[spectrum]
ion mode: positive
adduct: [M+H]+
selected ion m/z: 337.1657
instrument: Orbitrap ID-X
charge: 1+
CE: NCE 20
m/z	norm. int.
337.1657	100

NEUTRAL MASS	336.1586
CANDIDATE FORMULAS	C19H20N4O2 (-0.6 ppm), C11H22ClFN8O (-1.5 ppm), C16H29FO2S2 (-2.6 ppm), C13H26Cl2N6 (-3.5 ppm), C8H23ClF2N8O2 (-4.9 ppm); 22 CHNOPSFCl formulas within 5 ppm
FORMULA	C19H20N4O2
